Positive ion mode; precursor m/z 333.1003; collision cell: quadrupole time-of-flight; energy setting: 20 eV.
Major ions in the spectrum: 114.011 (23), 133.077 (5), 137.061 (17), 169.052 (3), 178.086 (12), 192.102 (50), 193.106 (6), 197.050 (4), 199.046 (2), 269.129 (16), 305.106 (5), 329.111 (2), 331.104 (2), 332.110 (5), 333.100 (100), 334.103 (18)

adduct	[M+H]+
formula	C17H17ClN2O3
smiles	c1(OC)cc(CN(C(=O)c2ccncc2Cl)C2CC2)ccc1O
name	3-chloro-N-cyclopropyl-N-[(4-hydroxy-3-methoxyphenyl)methyl]pyridine-4-carboxamide
